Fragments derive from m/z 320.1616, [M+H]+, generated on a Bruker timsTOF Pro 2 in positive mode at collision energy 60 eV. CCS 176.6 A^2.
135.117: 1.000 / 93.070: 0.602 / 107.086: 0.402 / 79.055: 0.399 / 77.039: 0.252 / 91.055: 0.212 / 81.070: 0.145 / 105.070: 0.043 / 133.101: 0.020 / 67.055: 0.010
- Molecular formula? C16H21N3O4
- What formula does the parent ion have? C16H22N3O4+
- Top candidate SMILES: COc1c(C(=O)NC2C3CC4CC(C3)CC2C4)[nH]c(=O)[nH]c1=O
